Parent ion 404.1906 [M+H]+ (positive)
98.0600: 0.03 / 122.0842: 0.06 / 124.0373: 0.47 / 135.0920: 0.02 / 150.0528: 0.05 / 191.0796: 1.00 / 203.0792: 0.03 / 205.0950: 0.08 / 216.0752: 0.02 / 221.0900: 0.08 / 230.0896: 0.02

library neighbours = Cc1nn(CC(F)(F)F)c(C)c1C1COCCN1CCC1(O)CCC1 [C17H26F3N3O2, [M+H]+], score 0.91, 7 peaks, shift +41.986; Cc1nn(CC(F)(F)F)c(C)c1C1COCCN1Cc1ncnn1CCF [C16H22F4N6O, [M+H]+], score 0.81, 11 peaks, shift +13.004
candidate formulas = C17H24F3N5O3 (+0.5 ppm), C18H29NO9 (-2.3 ppm), C11H29N7O7S (-4.0 ppm), C13H28F3N7S2 (+8.3 ppm), C26H21N5 (+9.0 ppm); 93 CHNOPSFCl formulas within 10 ppm
formula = C17H24F3N5O3
fragments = 221.0900 C9H12F3N2O+; 205.0950 C9H12F3N2+; 191.0796 C8H10F3N2+
smiles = c1(C2COCCN2Cc2noc(CCOC)n2)c(C)nn(CC(F)(F)F)c1C
instrument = Bruker timsTOF Pro 2
collision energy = 60 eV
ccs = 188.9
